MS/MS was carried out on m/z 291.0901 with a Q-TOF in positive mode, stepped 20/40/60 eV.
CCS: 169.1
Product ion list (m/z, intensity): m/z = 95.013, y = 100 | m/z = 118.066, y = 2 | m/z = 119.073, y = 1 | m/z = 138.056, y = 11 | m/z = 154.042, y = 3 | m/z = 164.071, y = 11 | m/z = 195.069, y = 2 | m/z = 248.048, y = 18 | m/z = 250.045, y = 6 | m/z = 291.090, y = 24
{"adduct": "[M+H]+", "formula": "C15H15ClN2O2", "smiles": "O=C(c1ccco1)N1CCN(c2cccc(Cl)c2)CC1"}
